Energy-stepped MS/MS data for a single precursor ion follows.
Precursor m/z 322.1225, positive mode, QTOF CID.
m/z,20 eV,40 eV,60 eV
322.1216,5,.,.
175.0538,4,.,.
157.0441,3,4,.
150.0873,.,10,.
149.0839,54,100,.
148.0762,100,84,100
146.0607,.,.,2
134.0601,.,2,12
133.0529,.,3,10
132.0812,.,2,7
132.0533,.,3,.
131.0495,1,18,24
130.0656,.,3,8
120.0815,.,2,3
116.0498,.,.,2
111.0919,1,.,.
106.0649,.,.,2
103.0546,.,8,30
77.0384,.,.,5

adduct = [M+H]+
fragments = 149.0839 C9H11NO+; 148.0762 C9H10NO+; 134.0601 C8H8NO+; 131.0495 C9H7O+; 103.0546 C8H7+
formula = C15H19N3O3S
name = 1-{[1-(propan-2-yl)-1H-imidazol-4-yl]sulfonyl}-1,2,3,4-tetrahydroquinolin-8-ol
smiles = CC(C)n1cnc(S(=O)(=O)N2CCCc3cccc(O)c32)c1
